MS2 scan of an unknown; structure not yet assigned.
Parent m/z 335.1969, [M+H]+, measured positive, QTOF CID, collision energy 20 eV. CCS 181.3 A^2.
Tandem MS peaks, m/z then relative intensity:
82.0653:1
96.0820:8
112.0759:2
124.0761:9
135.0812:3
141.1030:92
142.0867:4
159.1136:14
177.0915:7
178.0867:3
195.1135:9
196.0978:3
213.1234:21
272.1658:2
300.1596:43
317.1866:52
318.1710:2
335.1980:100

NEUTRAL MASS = 334.1893
PRECURSOR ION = C18H27N2O4+
FORMULA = C18H26N2O4
RDBE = 7
SMILES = Cc1cccc(C)c1OCCC(=O)N1CCCC(O)(CC(N)=O)C1
NAME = 2-{1-[3-(2,6-dimethylphenoxy)propanoyl]-3-hydroxypiperidin-3-yl}acetamide
